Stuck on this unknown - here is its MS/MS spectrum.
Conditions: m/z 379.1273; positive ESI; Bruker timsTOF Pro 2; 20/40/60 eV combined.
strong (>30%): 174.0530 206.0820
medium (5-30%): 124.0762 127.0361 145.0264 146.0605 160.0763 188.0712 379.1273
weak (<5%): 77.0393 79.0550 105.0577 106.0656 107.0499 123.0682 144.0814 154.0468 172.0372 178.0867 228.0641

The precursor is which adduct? [M+H]+. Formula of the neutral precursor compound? C19H17F3N2O3. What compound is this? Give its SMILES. c1c(C)ccc(NC(=O)C2CC(=O)N(c3cccc(C(F)(F)F)c3)C2)c1O.
